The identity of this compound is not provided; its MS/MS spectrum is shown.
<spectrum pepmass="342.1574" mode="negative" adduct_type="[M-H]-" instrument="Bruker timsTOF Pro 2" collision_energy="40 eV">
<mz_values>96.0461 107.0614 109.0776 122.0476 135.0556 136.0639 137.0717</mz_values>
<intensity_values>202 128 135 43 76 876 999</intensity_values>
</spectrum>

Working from [M-H]-: M = 342.1574 + 1.0073 = 343.1647 Da.
formula_candidates=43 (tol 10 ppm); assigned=C17H21N5O3; error=+0.7 ppm; rdbe=10
Peak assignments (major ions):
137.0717 C7H9N2O-, loss of C10H11N3O2
135.0556 C7H7N2O-, loss of C10H13N3O2
109.0776 C6H9N2-, loss of C11H11N3O3
107.0614 C6H7N2-, loss of C11H13N3O3
96.0461 C5H6NO-, loss of C12H14N4O2
Fragment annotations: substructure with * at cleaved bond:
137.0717 *c1ccc(C(=O)NC)nc1
135.0556 *c1ccc(C(=O)NC)nc1
109.0776 *C(*)c1c(C)n[nH]c1C
107.0614 *C(*)c1c(C)n[nH]c1C
It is 5-[3-(3,5-dimethyl-1H-pyrazol-4-yl)morpholine-4-carbonyl]-N-methylpyridine-2-carboxamide, C17H21N5O3; SMILES string CNC(=O)c1ccc(C(=O)N2CCOCC2c2c(C)n[nH]c2C)cn1.
